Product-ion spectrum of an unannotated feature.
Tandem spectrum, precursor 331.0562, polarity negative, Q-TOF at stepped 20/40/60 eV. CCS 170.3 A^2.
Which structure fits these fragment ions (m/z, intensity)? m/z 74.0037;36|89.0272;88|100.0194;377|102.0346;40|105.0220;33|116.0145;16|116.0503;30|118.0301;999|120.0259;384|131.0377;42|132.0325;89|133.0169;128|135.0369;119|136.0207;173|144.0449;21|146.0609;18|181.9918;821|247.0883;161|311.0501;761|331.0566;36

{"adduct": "[M-H]-", "formula": "C16H13FN2O3S", "groups": "alcohol, nitrile, sulfonamide, benzene ring, aryl fluoride", "smiles": "N#Cc1ccc(S(=O)(=O)NC2c3ccccc3CC2O)c(F)c1"}
